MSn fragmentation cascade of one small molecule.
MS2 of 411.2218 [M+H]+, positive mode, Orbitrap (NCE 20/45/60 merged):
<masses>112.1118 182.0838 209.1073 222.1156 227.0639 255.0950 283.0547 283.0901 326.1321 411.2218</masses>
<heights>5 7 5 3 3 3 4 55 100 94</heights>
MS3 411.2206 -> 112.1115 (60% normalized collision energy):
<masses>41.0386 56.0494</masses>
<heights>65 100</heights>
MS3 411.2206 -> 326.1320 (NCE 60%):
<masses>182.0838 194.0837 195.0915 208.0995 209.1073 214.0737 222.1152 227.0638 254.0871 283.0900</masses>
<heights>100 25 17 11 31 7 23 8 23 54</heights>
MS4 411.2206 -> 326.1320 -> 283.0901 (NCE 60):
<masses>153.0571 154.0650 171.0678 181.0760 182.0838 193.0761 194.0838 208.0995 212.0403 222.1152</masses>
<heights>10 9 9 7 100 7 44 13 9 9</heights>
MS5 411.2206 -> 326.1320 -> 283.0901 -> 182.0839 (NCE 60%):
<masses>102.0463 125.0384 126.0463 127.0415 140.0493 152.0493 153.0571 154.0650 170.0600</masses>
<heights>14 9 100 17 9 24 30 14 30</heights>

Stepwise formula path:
C23H31N4OS+ -(C16H17N3OS)-> C7H14N+
C23H31N4OS+ -(C5H11N)-> C18H20N3OS+ -(C2H5N)-> C16H15N2OS+ -(C4H5OS)-> C12H10N2+
Best-fit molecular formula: C23H30N4OS. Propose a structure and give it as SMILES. C(=O)(NCCN1CCCCC1)c1ccc(-c2ccc(N3CCSCC3)nc2)cc1. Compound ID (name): N-[2-(PIPERIDIN-1-YL)ETHYL]-4-[6-(THIOMORPHOLIN-4-YL)PYRIDIN-3-YL]BENZAMIDE.
